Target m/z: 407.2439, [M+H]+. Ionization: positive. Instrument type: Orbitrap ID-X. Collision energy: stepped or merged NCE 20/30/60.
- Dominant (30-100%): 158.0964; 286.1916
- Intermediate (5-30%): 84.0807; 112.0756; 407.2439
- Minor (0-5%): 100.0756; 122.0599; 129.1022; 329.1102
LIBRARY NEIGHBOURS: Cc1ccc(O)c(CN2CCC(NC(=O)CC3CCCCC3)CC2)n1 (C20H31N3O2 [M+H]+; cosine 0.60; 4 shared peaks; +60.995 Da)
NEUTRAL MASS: 406.2369
CANDIDATE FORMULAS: C16H31F5N4O2 (-0.2 ppm), C24H30N4O2 (-0.6 ppm), C21H36F2O3S (+3.2 ppm), C13H32F2N6O6 (+3.7 ppm), C22H35N2O3P (-4.7 ppm); 28 CHNOPSFCl formulas within 5 ppm
FORMULA: C24H30N4O2
FRAGMENTS: 286.1916 C17H24N3O+; 158.0964 C11H12N+; 84.0807 C5H10N+
RDBE: 12
SMILES: Cc1ccc2[nH]cc(CCNC(=O)C3CCCN(C(=O)c4[nH]c(C)cc4C)C3)c2c1
NAME: 1-(3,5-DIMETHYL-1H-PYRROLE-2-CARBONYL)-N-[2-(5-METHYL-1H-INDOL-3-YL)ETHYL]PIPERIDINE-3-CARBOXAMIDE
